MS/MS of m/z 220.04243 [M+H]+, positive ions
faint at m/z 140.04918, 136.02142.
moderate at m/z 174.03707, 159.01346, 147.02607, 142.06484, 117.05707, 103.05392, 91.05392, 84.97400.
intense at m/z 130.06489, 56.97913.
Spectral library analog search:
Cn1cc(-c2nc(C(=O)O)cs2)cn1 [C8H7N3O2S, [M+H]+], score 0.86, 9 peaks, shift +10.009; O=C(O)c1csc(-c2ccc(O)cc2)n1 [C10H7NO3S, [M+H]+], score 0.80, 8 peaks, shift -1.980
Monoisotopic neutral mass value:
219.0354
Formula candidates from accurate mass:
C11H9NO2S (-1.1 ppm), C9H3F2N5 (-2.3 ppm), C6H10ClN5S (+2.8 ppm), C6H9F4NOS (+4.8 ppm); 7 CHNOPSFCl formulas within 5 ppm
Anyone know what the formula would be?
C11H9NO2S
Structure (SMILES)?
c1cc(-c2nc(C(=O)O)cs2)ccc1C
Which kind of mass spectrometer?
Orbitrap ID-X
Which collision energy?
60% (normalized)
